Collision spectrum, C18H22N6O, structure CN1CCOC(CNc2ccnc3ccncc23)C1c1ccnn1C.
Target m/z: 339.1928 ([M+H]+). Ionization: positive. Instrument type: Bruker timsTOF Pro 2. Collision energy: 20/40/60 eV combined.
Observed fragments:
125.0717 62 C6H9N2O+
130.0521 48 C8H6N2+
131.0612 94 C8H7N2+
157.0645 46
158.0725 999 C9H8N3+
182.1296 29 C9H16N3O+
339.1935 899 C18H23N6O+
CCS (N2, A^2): 180.4
